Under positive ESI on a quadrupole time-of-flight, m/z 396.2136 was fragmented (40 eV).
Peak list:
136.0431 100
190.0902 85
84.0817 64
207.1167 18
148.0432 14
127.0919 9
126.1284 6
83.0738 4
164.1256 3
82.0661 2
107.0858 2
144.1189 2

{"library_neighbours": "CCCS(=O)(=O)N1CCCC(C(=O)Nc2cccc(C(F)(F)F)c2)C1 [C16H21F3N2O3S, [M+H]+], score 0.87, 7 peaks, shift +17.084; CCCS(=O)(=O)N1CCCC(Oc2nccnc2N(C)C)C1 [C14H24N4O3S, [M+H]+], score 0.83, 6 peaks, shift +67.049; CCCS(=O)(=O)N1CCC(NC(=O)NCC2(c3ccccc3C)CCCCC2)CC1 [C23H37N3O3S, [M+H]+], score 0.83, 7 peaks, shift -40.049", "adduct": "[M+H]+", "formula": "C17H31F2N3O3S", "fragments": "190.0902 C8H16NO2S+, 148.0432 C5H10NO2S+, 136.0431 C4H10NO2S+, 127.0919 C8H12F+, 84.0817 C5H10N+", "diagnostic_ions": "84.0817 = tetrahydropyridinium (piperidine type)", "smiles": "CCCS(=O)(=O)N1CCC(NC(=O)NC(C)C2CCC(F)(F)CC2)CC1"}
